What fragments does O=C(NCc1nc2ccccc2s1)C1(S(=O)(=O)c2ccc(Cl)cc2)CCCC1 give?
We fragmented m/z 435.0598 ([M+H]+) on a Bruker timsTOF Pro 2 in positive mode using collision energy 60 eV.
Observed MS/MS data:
95.0497	45	C6H7O+
130.9719	33	C5H4ClS+
136.0220	30	C7H6NS+
148.0219	100	C8H6NS+
158.9668	87	C6H4ClOS+
163.0328	80	C8H7N2S+
202.0688	27
CCS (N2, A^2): 196.5
